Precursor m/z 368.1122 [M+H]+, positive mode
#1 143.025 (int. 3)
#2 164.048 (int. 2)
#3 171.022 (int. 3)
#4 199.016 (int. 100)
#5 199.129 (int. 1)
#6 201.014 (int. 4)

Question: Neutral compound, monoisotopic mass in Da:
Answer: 367.1047
Question: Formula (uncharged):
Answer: C15H18ClN5O4
Question: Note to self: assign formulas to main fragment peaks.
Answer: 199.016 C9H8ClO3+
Question: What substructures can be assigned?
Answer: carboxylic acid, amide, methoxy, benzene ring, aryl chloride
Question: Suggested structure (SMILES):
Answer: COc1ccc(C(NC(=O)c2nnn(C(C)(C)C)n2)C(=O)O)cc1Cl
Question: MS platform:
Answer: Bruker timsTOF Pro 2
Question: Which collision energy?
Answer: 20 eV
Question: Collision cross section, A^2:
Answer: 203.4
